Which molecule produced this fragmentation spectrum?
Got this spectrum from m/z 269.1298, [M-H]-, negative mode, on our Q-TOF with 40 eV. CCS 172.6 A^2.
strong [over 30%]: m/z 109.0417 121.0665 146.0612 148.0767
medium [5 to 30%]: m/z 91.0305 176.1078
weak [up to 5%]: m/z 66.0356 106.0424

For [M-H]- the neutral molecule weighs 269.1298 + 1.0073 = 270.1371.
Formula: C16H18N2O2, +0.9 ppm, RDBE 9 (one of 21 candidates at 10 ppm).
Major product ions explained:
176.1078 C11H14NO-, loss of C5H3NO
148.0767 C9H10NO-, loss of C7H7NO
146.0612 C9H8NO-, loss of C7H9NO
121.0665 C8H9O-, loss of C8H8N2O
109.0417 C5H5N2O-, loss of C11H12O
Matched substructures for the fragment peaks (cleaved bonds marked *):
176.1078 *NC1CCOc2c(C)cc(C)cc21
121.0665 *Oc1c(*)cc(C)cc1C
109.0417 *NC(=O)c1ccc[nH]1
The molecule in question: N-(6,8-dimethyl-3,4-dihydro-2H-1-benzopyran-4-yl)-1H-pyrrole-2-carboxamide (C16H18N2O2), SMILES Cc1cc(C)c2c(c1)C(NC(=O)c1ccc[nH]1)CCO2.
